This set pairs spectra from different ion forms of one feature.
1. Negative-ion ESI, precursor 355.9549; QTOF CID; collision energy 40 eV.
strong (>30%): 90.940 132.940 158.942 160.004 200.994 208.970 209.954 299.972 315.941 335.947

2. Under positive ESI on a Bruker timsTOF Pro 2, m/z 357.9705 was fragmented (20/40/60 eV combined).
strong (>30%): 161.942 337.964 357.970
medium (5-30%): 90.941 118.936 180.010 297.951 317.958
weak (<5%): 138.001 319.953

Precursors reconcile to 356.9622 from 355.9549 as [M-H]-; 356.9632 from 357.9705 as [M+H]+.
formula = C10H7ClF3N3O2S2
fragments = from the [M-H]- precursor, 335.947 C10H5ClF2N3O2S2-, 315.941 C10H4ClFN3O2S2-, 299.972 C10H4F2N3O2S2-, 200.994 C7H3F2N2OS-, 158.942 C4ClN2OS-
smiles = Cc1csc(C(NC(=O)c2snc(O)c2Cl)C(F)(F)F)n1
